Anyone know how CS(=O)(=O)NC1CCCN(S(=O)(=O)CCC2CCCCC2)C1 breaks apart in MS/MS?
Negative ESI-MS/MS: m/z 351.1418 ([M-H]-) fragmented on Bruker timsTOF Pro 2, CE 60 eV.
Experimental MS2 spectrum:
ProductMz | 177.071 | 175.055 | 162.047 | 93.997 | 91.982 | 78.986 | 78.974 | 64.971 | 63.963
int | 999 | 66 | 100 | 505 | 230 | 231 | 112 | 42 | 66
annotation | C6H13N2O2S- | C6H11N2O2S- | C5H10N2O2S- | CH4NO2S- | CH2NO2S- | CH3O2S- | HNO2S- | HO2S- | O2S-
Collision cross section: 178.8
